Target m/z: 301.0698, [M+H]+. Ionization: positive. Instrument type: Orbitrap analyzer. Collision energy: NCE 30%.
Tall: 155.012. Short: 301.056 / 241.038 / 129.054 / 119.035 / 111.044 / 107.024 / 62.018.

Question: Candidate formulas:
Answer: C11H13ClN4O4 (0.0 ppm), C10H13N4O5P (+0.6 ppm), C15H7F3N4 (+0.8 ppm), C10H21O4PS2 (+2.1 ppm), C10H17ClO8 (+4.4 ppm); 28 CHNOPSFCl formulas within 5 ppm
Question: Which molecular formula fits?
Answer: C11H13ClN4O4
Question: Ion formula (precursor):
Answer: C11H14ClN4O4+
Question: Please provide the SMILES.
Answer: CC1(O)C(O)C(CO)OC1n1cnc2c(Cl)ncnc21
